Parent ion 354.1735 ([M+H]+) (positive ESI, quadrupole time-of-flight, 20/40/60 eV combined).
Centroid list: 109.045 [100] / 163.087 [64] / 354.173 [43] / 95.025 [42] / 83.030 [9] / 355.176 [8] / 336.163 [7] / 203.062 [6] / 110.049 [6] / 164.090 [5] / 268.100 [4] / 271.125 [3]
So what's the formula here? C19H20FN5O. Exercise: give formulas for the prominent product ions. 163.087 C9H11N2O+, 109.045 C7H6F+, 95.025 C4H3N2O+. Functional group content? amide; benzene ring; pyrazole; aryl fluoride. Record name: 1-cyclopentyl-N-{1-[(4-fluorophenyl)methyl]-1H-pyrazol-5-yl}-1H-pyrazole-3-carboxamide. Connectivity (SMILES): C1CCCC1n1ccc(C(=O)Nc2ccnn2Cc2ccc(F)cc2)n1.
